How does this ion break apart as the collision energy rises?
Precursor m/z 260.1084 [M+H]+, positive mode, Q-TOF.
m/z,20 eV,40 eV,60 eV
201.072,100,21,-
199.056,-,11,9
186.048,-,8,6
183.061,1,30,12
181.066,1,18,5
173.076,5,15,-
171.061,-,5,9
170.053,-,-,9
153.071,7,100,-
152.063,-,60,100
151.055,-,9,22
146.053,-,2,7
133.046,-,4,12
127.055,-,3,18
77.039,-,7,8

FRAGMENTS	201.072 C13H10FO+; 199.056 C13H8FO+; 183.061 C13H8F+; 173.076 C12H10F+
FORMULA	C15H14FNO2
SMILES	CC(=O)NCc1ccccc1Oc1ccccc1F
NAME	N-{[2-(2-fluorophenoxy)phenyl]methyl}acetamide
